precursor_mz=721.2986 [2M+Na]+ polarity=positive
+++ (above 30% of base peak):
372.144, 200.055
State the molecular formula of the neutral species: C19H19N5O2. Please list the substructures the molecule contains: amide, benzene ring, pyrimidine. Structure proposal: Cc1ccnc2nc(C(=O)NC3CC4(CCC4)Oc4ccccc43)nn12. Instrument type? Bruker timsTOF Pro 2. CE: 60 eV. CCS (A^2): 282.7.
